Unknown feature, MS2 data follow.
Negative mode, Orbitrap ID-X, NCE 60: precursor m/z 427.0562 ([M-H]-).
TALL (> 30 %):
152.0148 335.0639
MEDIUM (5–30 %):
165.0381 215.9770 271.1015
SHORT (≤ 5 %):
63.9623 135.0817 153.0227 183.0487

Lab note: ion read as [M-H]-, so M = 427.0562 + 1.0073 = 428.0635 Da.
Exam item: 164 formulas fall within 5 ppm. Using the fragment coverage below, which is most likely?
C16H15ClF2N6O2S +0.2 ppm, 100%
C13H18F2N4O6S2 -0.2 ppm, 100%
C15H16N4O9S -0.8 ppm, 100%
C18H21ClN2O4S2 +0.8 ppm, 100%
C17H21N2O5PS2 +1.2 ppm, 100%
C18H21ClN2O4S2 and C15H16N4O9S explain the fragments about equally well. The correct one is C18H21ClN2O4S2 (+0.8 ppm, RDBE 9).
Explained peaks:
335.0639 C16H16ClN2O2S-, loss of C2H4O2S
165.0381 C9H9OS-, loss of C9H11ClN2O3S
63.9623 O2S-, loss of C18H20ClN2O2S
Substructures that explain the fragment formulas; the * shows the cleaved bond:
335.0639 *CN(*)c1cc(NS(=O)(=O)c2c(C)cc(C)cc2C)ccc1Cl
So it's Cc1cc(C)c(S(=O)(=O)Nc2ccc(Cl)c(N3CCCS3(=O)=O)c2)c(C)c1, which fits C18H21ClN2O4S2.
Isomers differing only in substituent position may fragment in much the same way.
